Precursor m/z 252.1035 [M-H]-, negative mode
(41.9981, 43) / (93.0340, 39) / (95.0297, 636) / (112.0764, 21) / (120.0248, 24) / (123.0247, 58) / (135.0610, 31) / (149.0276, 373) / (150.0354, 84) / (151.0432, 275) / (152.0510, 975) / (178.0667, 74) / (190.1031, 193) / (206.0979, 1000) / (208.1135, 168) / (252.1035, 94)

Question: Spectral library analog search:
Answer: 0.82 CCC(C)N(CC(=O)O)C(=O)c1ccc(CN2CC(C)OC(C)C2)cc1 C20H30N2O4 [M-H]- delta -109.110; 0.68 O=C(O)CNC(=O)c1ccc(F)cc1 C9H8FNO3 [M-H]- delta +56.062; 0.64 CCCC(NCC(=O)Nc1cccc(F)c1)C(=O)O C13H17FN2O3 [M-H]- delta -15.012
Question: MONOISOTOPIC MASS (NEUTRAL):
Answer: 253.1114
Question: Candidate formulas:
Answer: C9H15N7S (-0.7 ppm), C10H21Cl2N3 (-1.9 ppm), C16H15NO2 (+2.0 ppm), C13H16FNO3 (-2.5 ppm), C6H13F2N7O2 (+3.5 ppm); 9 CHNOPSFCl formulas within 5 ppm
Question: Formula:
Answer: C13H16FNO3
Question: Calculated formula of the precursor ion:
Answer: C13H15FNO3-
Question: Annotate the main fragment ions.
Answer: 206.0979 C12H13FNO-, 190.1031 C12H13FN-, 95.0297 C6H4F-
Question: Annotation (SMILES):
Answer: CCC(C)N(CC(=O)O)C(=O)c1ccc(F)cc1
Question: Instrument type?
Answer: Orbitrap ID-X
Question: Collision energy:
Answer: NCE 30%
